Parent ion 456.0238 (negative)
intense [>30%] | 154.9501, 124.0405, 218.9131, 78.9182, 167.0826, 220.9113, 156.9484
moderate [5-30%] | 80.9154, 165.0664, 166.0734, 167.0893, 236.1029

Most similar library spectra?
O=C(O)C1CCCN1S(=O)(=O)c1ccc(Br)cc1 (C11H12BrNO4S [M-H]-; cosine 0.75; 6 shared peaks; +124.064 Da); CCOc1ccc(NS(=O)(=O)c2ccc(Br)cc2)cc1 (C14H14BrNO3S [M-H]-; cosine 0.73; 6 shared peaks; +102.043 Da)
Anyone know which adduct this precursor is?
[M-H]-
Monoisotopic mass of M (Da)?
457.0307
Empirical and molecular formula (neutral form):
C17H20BrN3O5S
Can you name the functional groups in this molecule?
amide; imide; sulfonamide; benzene ring; pyrrolidine; aryl bromide
Give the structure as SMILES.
CN(CC(=O)N1CC2(C)C(=O)NC(=O)C2(C)C1)S(=O)(=O)c1ccc(Br)cc1
Which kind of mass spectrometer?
Bruker timsTOF Pro 2
Which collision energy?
60 eV
Collision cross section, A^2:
188.2
